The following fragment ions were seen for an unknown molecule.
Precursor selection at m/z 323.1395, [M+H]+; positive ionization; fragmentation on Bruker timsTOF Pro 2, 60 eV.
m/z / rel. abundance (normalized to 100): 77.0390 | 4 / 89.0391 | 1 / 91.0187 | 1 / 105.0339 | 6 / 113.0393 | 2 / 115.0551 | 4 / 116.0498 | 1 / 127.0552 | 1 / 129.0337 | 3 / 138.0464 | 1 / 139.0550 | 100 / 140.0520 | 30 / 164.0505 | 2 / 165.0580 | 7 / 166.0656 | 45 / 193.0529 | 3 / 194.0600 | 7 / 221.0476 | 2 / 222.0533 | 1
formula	C19H18N2O3
name	5-(3-methylmorpholine-4-carbonyl)-3-phenyl-2,1-benzoxazole
smiles	CC1COCCN1C(=O)c1ccc2noc(-c3ccccc3)c2c1
